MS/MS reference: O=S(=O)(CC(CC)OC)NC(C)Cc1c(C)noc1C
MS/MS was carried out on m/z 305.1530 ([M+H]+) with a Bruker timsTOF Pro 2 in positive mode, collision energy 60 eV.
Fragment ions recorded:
• (67.0545 9) [C5H7+]
• (68.0498 36) [C4H6N+]
• (69.0581 4) [C4H7N+]
• (70.0648 5) [C4H8N+]
• (77.0387 30)
• (78.9848 6) [CH3O2S+]
• (79.0544 18)
• (80.0498 100) [C5H6N+]
• (81.0573 99) [C5H7N+]
• (94.0653 49) [C6H8N+]
• (95.0732 18) [C6H9N+]
• (96.0453 7) [C5H6NO+]
• (96.0809 82) [C6H10N+]
• (96.9957 5)
• (97.0763 7)
• (107.0613 10) [C6H7N2+]
• (110.0606 12) [C6H8NO+]
• (111.0929 5) [C6H11N2+]
• (122.0605 13) [C7H8NO+]
• (123.0913 4) [C7H11N2+]
